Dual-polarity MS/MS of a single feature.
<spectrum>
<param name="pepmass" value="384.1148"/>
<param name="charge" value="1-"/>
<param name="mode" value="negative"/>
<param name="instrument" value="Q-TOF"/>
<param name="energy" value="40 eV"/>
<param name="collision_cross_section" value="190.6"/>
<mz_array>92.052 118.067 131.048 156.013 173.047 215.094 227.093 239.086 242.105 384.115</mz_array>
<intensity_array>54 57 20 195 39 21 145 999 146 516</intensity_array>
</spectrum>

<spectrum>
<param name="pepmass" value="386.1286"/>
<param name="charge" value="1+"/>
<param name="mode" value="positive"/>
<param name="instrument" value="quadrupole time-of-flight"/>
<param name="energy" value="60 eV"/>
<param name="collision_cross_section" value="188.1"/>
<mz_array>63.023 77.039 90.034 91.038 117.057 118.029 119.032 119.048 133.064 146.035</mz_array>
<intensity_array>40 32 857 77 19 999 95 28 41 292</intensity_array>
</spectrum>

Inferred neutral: 385.1221 from 384.1148 as [M-H]-; 385.1213 from 386.1286 as [M+H]+
Q: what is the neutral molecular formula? C18H19N5O3S. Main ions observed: from the [M+H]+ precursor, 146.035 C7H4N3O+, 90.034 C6H4N+, 77.039 C6H5+, 63.023 C5H3+. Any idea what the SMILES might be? O=C(c1ccc2[nH]nnc2c1)N1CCC(NS(=O)(=O)c2ccccc2)CC1.
